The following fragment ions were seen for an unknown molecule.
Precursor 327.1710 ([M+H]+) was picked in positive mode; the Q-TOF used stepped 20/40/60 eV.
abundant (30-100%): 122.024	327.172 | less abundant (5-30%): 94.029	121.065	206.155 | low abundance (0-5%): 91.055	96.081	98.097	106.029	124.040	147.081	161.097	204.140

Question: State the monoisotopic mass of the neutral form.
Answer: 326.1630
Question: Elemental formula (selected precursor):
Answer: C19H23N2O3+
Question: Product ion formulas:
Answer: 206.155 C13H20NO+; 204.140 C13H18NO+; 124.040 C6H6NO2+; 122.024 C6H4NO2+; 121.065 C8H9O+; 94.029 C5H4NO+
Question: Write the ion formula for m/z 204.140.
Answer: C13H18NO+
Question: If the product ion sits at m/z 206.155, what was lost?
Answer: C6H3NO2
Question: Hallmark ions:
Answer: 121.065 = methoxybenzyl
Question: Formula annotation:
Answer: C19H22N2O3
Question: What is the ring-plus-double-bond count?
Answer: 10
Question: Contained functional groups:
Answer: amide; phenol; methoxy; benzene ring; pyridine; piperidine
Question: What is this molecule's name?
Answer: 5-{4-[(4-methoxyphenyl)methyl]piperidine-1-carbonyl}pyridin-2-ol
Question: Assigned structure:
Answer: c1nc(O)ccc1C(=O)N1CCC(Cc2ccc(OC)cc2)CC1
